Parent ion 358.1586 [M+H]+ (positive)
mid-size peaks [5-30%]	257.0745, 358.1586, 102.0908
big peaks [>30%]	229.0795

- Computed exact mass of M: 357.1511
- Formula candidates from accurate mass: C17H17F2N7 (-0.1 ppm), C10H25FN7O2PS (+0.3 ppm), C19H23N3O2S (+0.6 ppm), C21H24ClNO2 (+4.9 ppm); 34 CHNOPSFCl formulas within 5 ppm
- Formula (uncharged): C19H23N3O2S
- Proposed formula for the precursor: C19H24N3O2S+
- Fragment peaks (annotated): 257.0745 C14H13N2OS+, 229.0795 C13H13N2S+, 102.0908 C5H12NO+
- SMILES: CC1CN(C(=O)C2CCCc3sc(Nc4ccccc4)nc32)CCO1
- Instrument: Orbitrap ID-X
- CE: NCE 30%
